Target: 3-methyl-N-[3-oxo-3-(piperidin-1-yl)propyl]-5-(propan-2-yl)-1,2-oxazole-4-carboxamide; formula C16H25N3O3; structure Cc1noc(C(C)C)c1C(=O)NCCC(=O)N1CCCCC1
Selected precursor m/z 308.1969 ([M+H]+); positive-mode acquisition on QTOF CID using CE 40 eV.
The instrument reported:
**BIG PEAKS (over 30%)** 152.0713 [C8H10NO2+]
**MID-SIZE PEAKS (5 to 30%)** 82.0288 [C4H4NO+], 86.0965 [C5H12N+], 140.1076 [C8H14NO+]
**SMALL PEAKS (up to 5%)** 71.0492, 112.0758 [C6H10NO+]
